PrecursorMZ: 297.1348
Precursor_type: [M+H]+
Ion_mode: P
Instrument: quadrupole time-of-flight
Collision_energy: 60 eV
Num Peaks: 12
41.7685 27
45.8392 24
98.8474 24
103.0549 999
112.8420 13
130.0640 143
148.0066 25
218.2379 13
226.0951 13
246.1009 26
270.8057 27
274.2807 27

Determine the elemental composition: C16H16N4O2. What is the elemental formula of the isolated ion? C16H17N4O2+. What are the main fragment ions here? 130.0640 C9H8N+. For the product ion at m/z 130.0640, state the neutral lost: C7H9N3O2. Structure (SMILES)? Cc1ccc2cc(C(=O)NCc3nnc(C4CC4)o3)[nH]c2c1.
